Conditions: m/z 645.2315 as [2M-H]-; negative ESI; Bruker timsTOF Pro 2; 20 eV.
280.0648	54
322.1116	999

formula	C16H21NO4S
precursor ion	C32H41N2O8S2-
fragments	322.1116 C16H20NO4S-, 280.0648 C13H14NO4S-
smiles	CC(C)S(=O)c1ccc(C(=O)N2CCC(C)(C(=O)O)C2)cc1
